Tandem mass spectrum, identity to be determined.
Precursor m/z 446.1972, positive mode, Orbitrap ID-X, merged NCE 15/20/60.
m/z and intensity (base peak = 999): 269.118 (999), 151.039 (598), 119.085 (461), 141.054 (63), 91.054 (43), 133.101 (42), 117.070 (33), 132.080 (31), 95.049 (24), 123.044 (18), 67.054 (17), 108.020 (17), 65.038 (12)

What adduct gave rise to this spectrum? [M+H]+. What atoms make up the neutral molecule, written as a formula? C27H27NO5. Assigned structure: COc1ccc(C(=O)NC2(C(=O)O)Cc3ccccc3C2)cc1OCCc1cccc(C)c1.
